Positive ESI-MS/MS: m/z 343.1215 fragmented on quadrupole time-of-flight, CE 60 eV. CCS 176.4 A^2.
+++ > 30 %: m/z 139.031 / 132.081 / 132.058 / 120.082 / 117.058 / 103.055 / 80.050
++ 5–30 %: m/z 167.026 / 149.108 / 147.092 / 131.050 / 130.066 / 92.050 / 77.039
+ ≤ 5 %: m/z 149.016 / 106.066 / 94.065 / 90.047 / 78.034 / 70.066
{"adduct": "[M+H]+", "formula": "C19H19ClN2O2", "diagnostic_ions": "77.039 = phenyl", "smiles": "O=C(C1COc2ccc(Cl)cc2C1)N1CCCC1c1ccccn1"}
